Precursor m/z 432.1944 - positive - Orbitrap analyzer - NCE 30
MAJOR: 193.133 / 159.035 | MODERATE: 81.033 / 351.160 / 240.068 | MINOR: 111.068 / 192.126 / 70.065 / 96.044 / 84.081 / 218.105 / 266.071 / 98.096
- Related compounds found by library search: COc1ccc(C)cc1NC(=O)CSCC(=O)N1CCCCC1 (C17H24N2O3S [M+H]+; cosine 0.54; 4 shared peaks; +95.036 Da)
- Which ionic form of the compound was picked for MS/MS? [M+H]+
- Monoisotopic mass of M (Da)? 431.1879
- Formula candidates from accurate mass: C25H25F4NO (-0.2 ppm), C19H33ClF3NO2S (-0.3 ppm), C22H29N3O4S (-1.7 ppm), C15H34N3O7PS (+3.7 ppm), C19H30FN3O5S (-4.4 ppm); 70 CHNOPSFCl formulas within 5 ppm
- what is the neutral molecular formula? C22H29N3O4S
- Candidate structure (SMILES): O=C(C[S+]([O-])Cc1ccco1)NCC=CCOc1cc(CN2CCCCC2)ccn1
- Name: lafutidine
